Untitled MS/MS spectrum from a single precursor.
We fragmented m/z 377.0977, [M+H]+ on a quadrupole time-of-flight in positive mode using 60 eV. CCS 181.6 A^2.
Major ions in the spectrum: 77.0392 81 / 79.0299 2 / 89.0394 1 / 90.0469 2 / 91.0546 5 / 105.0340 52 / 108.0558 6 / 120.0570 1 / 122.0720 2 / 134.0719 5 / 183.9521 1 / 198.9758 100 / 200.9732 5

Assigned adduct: [M+H]+. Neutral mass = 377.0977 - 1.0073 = 376.0904 Da.
The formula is C17H21BrN4O (+1.5 ppm, RDBE 9).
Annotated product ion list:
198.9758 C8H8BrO+, loss of C9H14N4
134.0719 C7H8N3+, loss of C10H14BrNO
108.0558 C5H6N3+, loss of C12H16BrNO
105.0340 C7H5O+, loss of C10H17BrN4
91.0546 C7H7+, loss of C10H15BrN4O; benzyl/tropylium
77.0392 C6H5+, loss of C11H17BrN4O; phenyl
Pieces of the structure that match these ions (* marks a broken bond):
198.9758 *Cc1ccc(OC)c(Br)c1
105.0340 *c1ccc(OC)c(*)c1
Final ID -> COc1ccc(CNC2CCN(c3ncccn3)CC2)cc1Br | C17H21BrN4O
